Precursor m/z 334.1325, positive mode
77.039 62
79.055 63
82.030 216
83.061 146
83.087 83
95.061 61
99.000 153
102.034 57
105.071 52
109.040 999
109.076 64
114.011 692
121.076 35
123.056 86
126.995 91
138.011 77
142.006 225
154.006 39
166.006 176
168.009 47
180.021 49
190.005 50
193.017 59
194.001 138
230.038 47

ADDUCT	[M+H]+
FORMULA	C17H20ClN3O2
PRECURSOR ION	C17H21ClN3O2+
RDBE	9
GROUPS	amide; phenol; benzene ring; pyrazole; aryl chloride
SMILES	C1CCCCC1c1nn(C)cc1C(=O)Nc1ccc(Cl)cc1O
INSTRUMENT	Bruker timsTOF Pro 2
COLLISION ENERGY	60 eV
CCS	187.3
